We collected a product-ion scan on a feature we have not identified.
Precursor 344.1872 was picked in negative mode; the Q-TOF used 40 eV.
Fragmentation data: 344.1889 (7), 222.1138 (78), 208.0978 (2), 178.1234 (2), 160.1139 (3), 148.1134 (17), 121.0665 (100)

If [M-H]- is correct, the neutral compound is 344.1872 + 1.0073 = 345.1945 Da.
Formula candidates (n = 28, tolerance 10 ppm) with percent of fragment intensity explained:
C13H27N7O2S -0.6 ppm, 100%
C20H27NO4 +1.4 ppm, 100%
C17H28FNO5 -2.0 ppm, 100%
C15H28ClN5O2 +3.8 ppm, 100%
C16H23N7O2 +9.1 ppm, 100%
The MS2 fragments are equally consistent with C20H27NO4 and with C16H23N7O2; C20H27NO4 is the formula (+1.4 ppm, RDBE 8).
Annotated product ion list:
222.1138 C12H16NO3-, loss of C8H10O
160.1139 C11H14N-, loss of C9H12O4
148.1134 C10H14N-, loss of C10H12O4
121.0665 C8H9O-, loss of C12H17NO3
Assigned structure Cc1cccc(C)c1OCC(C)NC(=O)C12CCC(C(=O)O)(CC1)C2; molecular formula C20H27NO4.
